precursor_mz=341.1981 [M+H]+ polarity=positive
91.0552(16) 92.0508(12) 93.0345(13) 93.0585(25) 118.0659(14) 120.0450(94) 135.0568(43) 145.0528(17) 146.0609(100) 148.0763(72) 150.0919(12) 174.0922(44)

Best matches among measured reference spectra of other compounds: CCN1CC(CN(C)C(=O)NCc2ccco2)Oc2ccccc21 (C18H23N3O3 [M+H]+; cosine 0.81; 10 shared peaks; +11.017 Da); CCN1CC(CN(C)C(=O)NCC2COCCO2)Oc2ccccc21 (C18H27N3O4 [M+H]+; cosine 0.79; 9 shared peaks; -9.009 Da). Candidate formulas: C17H29N2O3P (-2.2 ppm), C19H24N4O2 (+2.6 ppm), C19H32OS2 (+4.0 ppm), C16H28N4O2S (-7.3 ppm), C16H34ClO3P (-7.6 ppm); 37 CHNOPSFCl formulas within 10 ppm. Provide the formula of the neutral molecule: C19H24N4O2. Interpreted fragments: 148.0763 C9H10NO+; 146.0609 C9H8NO+; 120.0450 C7H6NO+. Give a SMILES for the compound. CCN1CC(CN(C)C(=O)NCc2cccnc2)Oc2ccccc21. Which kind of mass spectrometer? Bruker timsTOF Pro 2. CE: 60 eV. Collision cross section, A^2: 173.8.
